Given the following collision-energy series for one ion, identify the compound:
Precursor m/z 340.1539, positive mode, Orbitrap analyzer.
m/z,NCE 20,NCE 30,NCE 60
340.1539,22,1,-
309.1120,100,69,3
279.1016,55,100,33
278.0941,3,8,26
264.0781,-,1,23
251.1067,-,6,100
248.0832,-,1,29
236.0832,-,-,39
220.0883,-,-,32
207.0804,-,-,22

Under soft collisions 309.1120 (C19H17O4+) leads; under hard collisions 251.1067 (C17H15O2+) leads.
ADDUCT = [M+H]+
FRAGMENTS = 309.1120 C19H17O4+; 279.1016 C18H15O3+; 278.0941 C18H14O3+; 264.0781 C17H12O3+; 251.1067 C17H15O2+; 248.0832 C17H12O2+; 236.0832 C16H12O2+; 220.0883 C16H12O+
FORMULA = C20H21NO4
SMILES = O1COc2cc3c4c(c21)-c1cc(OC)c(OC)cc1CC4N(C)CC3
NAME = L-dicentrine
REPORTED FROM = Stephania pierrei, Stephania abyssinica, Ocotea leucoxylon, Lindera megaphylla and others
